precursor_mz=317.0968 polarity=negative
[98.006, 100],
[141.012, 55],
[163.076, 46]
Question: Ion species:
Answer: [M-H]-
Question: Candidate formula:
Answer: C16H18N2O3S
Question: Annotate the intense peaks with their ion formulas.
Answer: 163.076 C10H11O2-; 141.012 C5H5N2OS-; 98.006 C4H4NS-
Question: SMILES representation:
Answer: Cc1ccc(CC(CNC(=O)c2scnc2C)C(=O)O)cc1
Question: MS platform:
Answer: Bruker timsTOF Pro 2
Question: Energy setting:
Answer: 40 eV
Question: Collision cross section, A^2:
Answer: 180.0
